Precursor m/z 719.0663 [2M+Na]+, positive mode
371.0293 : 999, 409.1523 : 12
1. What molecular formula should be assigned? C13H11F3N2O4S
2. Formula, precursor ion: C26H22F6N4NaO8S2+
3. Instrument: Bruker timsTOF Pro 2
4. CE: stepped 20/40/60 eV
5. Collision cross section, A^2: 246.2
